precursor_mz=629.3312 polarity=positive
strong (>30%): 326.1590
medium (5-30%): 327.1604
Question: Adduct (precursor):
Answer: [2M+Na]+
Question: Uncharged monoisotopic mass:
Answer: 303.1695
Question: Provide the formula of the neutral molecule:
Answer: C15H21N5O2
Question: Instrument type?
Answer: Bruker timsTOF Pro 2
Question: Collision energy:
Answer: stepped 20/40/60 eV
Question: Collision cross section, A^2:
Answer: 249.2
